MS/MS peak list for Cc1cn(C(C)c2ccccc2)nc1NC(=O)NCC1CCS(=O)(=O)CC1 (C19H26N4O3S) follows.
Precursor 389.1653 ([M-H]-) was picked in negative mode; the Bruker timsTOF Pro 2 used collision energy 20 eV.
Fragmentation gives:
mz = [95.048, 95.053, 160.043, 188.038, 200.121, 389.163]
intensity = [14, 8, 13, 100, 14, 32]
Collision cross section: 201.5
